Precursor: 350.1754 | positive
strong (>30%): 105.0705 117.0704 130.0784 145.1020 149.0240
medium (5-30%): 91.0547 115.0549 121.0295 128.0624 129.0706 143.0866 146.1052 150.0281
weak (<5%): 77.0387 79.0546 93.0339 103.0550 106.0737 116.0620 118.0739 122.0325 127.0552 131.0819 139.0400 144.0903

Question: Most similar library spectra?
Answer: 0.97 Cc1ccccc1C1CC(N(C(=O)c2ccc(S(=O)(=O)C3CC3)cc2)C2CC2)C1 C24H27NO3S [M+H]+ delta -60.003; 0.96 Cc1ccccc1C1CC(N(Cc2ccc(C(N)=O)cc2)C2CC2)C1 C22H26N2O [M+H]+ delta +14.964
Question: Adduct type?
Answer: [M+H]+
Question: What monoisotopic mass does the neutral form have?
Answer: 349.1678
Question: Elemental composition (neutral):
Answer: C22H23NO3
Question: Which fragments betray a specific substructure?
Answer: 91.0547 = benzyl/tropylium
Question: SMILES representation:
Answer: Cc1ccccc1C1CC(N(C(=O)c2ccc(C(=O)O)cc2)C2CC2)C1
Question: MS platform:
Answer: Bruker timsTOF Pro 2
Question: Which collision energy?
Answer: 40 eV
Question: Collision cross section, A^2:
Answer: 192.4
